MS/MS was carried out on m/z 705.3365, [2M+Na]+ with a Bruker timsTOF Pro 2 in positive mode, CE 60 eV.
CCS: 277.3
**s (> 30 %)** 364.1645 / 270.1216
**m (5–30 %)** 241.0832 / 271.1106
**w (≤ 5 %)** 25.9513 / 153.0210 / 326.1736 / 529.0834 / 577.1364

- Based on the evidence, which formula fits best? C19H23N3O3
- Proposed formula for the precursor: C38H46N6NaO6+
- Which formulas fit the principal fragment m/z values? 270.1216 C13H17N3NaO2+
- Top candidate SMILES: CC(c1ccco1)N(C(=O)c1cc(N2CCOCC2)ccn1)C1CC1
